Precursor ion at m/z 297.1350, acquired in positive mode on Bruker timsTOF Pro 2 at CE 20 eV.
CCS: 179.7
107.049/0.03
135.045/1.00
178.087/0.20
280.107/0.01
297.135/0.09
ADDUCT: [M+H]+
NEUTRAL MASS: 296.1273
FORMULA: C16H16N4O2
FRAGMENTS: 178.087 C10H12NO2+; 135.045 C8H7O2+; 107.049 C7H7O+
DIAGNOSTIC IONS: 135.045 = methylenedioxybenzyl or methoxybenzoyl
GROUPS: amide; methoxy; nitrile; benzene ring; pyridine
SMILES: COc1cccc(C(=O)NCCNc2ccc(C#N)nc2)c1
